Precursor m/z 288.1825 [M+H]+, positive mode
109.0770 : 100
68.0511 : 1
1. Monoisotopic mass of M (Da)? 287.1746
2. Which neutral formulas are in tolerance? C15H21N5O (+2.1 ppm), C9H23F2N5O3 (-5.8 ppm), C12H25N5OS (-9.6 ppm); 10 CHNOPSFCl formulas within 10 ppm
3. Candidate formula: C15H21N5O
4. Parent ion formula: C15H22N5O+
5. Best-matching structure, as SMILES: Cc1nn(C)cc1CNc1cccnc1N1CCOCC1
6. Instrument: Bruker timsTOF Pro 2
7. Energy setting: 40 eV
8. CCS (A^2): 171.3
